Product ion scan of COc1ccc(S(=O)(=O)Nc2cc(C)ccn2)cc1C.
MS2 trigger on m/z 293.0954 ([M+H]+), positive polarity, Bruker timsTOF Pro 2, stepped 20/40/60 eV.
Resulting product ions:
80.0503: 17
91.0550: 27
108.0689: 21
121.0656: 15
185.0272: 38
212.0954: 16
227.1189: 22
293.0960: 100
CCS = 167.5
